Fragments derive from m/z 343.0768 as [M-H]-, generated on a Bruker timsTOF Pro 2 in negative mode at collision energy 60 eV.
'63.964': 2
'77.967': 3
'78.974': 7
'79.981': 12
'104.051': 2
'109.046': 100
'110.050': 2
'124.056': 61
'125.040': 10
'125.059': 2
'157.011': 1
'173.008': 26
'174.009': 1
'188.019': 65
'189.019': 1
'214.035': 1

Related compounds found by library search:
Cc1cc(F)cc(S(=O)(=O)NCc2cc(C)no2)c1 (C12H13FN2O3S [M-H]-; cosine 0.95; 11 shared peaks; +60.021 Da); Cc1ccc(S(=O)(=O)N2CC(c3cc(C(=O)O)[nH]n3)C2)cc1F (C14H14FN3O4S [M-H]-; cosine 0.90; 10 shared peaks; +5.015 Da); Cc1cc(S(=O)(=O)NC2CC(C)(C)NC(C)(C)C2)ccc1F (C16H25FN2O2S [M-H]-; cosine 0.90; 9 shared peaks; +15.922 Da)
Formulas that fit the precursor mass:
C14H17FN2O5S (-0.4 ppm), C13H19ClF2O6 (+0.7 ppm), C17H16F4OS (-5.0 ppm); 105 CHNOPSFCl formulas within 10 ppm
Which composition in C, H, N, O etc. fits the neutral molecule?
C14H17FN2O5S
Fragmentation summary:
188.019 C7H7FNO2S-, 173.008 C7H6FO2S-, 109.046 C7H6F-, 79.981 H2NO2S-, 78.974 HNO2S-
Any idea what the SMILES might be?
Cc1cc(S(=O)(=O)NCC2(CC(N)=O)CC2)cc(C(=O)O)c1F
